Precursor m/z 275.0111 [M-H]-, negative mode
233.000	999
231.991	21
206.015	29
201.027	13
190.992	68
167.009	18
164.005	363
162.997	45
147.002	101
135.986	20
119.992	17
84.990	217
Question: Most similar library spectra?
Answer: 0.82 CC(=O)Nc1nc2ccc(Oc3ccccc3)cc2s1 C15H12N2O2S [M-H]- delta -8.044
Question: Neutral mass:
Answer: 276.0180
Question: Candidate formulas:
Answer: C12H5FN2O5 (+0.5 ppm), C10H7F3N2O2S (+1.2 ppm), C12H14ClFS2 (-9.3 ppm); 53 CHNOPSFCl formulas within 10 ppm
Question: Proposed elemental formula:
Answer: C10H7F3N2O2S
Question: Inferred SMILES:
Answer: CC(=O)Nc1nc2ccc(OC(F)(F)F)cc2s1
Question: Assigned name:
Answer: N-[6-(trifluoromethoxy)-1,3-benzothiazol-2-yl]acetamide
Question: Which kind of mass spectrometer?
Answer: Bruker timsTOF Pro 2
Question: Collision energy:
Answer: 40 eV
Question: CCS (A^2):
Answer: 150.0
